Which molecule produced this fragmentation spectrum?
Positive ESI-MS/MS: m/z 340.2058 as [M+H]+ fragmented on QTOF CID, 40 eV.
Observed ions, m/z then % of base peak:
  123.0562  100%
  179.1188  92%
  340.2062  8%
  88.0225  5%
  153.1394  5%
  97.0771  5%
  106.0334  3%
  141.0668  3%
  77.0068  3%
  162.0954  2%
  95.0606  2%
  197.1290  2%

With [M+H]+ as the ion type, we get M = 340.2058 - 1.0073 = 339.1985.
There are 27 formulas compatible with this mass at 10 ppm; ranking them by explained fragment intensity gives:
C17H29N3O2S +1.4 ppm, 100%
C12H30ClN7S +3.9 ppm, 96%
C15H34NO3PS -3.5 ppm, 95%
C14H25N7O3 -9.9 ppm, 94%
In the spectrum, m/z 106.0334 is attributed to C3H8NOS+ from C17H29N3O2S, which C12H30ClN7S cannot reproduce.
The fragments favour C17H29N3O2S (+1.4 ppm; RDBE 5).
Top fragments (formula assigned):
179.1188 C10H15N2O+, loss of C7H15NOS
153.1394 C9H17N2+, loss of C8H13NO2S
123.0562 C6H7N2O+, loss of C11H23NOS
106.0334 C3H8NOS+, loss of C14H22N2O
97.0771 C5H9N2+, loss of C12H21NO2S
88.0225 C3H6NS+, loss of C14H24N2O2
Each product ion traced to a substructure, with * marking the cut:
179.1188 *C(=O)c1cnn(CC(C)C)c1CC
153.1394 *c1cnn(CC(C)C)c1CC
123.0562 *C(=O)c1cnn(*)c1CC
97.0771 *c1cnn(*)c1CC
What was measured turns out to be CCc1c(C(=O)N2CCS(=O)C(C)(C)CC2)cnn1CC(C)C, i.e. C17H29N3O2S.
